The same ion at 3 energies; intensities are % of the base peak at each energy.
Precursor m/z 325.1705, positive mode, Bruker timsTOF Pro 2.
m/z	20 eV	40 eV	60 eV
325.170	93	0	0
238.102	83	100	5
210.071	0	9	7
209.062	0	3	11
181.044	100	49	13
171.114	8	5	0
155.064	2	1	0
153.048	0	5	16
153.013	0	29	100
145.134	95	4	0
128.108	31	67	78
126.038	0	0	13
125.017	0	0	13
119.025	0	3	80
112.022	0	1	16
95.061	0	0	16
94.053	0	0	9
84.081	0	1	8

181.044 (C8H9N2OS+) is most intense at low collision energy but is overtaken by 153.013 (C6H5N2OS+) at high collision energy.
- Precursor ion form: [M+H]+
- Which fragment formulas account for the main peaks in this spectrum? 238.102 C11H16N3OS+, 181.044 C8H9N2OS+, 153.048 C7H9N2S+, 153.013 C6H5N2OS+, 145.134 C7H17N2O+, 128.108 C7H14NO+, 126.038 C6H8NS+, 125.017 C5H5N2S+
- Suggest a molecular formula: C15H24N4O2S
- What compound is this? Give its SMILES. CCSc1ccc(NC(=O)NC(C)CN2CCOCC2)cn1
